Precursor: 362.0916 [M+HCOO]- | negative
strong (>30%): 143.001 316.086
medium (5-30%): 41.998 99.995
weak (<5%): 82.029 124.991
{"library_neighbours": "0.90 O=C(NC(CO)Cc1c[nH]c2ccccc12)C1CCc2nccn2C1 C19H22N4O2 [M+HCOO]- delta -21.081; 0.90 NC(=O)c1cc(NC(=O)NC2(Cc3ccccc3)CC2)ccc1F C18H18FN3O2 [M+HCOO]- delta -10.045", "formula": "C16H16ClN3O2", "diagnostic_ions": "41.998 = cyanate", "rdbe": "10", "smiles": "O=C1CCC(NC(=O)c2cc(Cl)c[nH]2)C(c2ccccc2)N1", "name": "rac-4-chloro-N-[(2R,3S)-6-oxo-2-phenylpiperidin-3-yl]-1H-pyrrole-2-carboxamide", "instrument": "Orbitrap ID-X", "collision_energy": "merged NCE 15/20/60"}
